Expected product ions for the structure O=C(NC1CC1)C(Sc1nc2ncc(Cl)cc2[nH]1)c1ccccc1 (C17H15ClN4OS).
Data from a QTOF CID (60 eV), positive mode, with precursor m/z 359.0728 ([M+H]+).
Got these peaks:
major (>30%) | 91.054 [C7H7+] / 103.055 [C8H7+] / 127.055 / 128.063 / 129.070 / 146.097 [C10H12N+]
moderate (5-30%) | 77.038 [C6H5+] / 90.046 [C7H6+] / 117.058 [C8H7N+] / 117.070 / 118.042 / 118.065 [C8H8N+] / 121.011 [C7H5S+] / 168.963 [C6H2ClN2S+]
minor (<5%) | 106.065 [C7H8N+] / 115.055
CCS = 184.3
